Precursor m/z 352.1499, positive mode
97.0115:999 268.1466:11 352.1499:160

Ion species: [M+H]+. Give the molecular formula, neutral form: C17H22FN3O2S. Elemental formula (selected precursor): C17H23FN3O2S+. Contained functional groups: amide, tertiary amine, pyrrolidine, thiophene. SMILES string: Cc1noc(C)c1C(=O)N(C)CC1CC(F)CN1Cc1cccs1. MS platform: Bruker timsTOF Pro 2. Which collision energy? 20/40/60 eV combined. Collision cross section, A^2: 179.3.
